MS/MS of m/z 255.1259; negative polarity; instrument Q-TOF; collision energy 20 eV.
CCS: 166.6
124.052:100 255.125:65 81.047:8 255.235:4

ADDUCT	[M-H]-
NEUTRAL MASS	256.1324
FORMULA	C14H16N4O
PRECURSOR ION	C14H15N4O-
GROUPS	amide, primary amine, benzene ring, imidazole
SMILES	Cc1nc(C(=O)NC2Cc3ccccc3C2N)c[nH]1
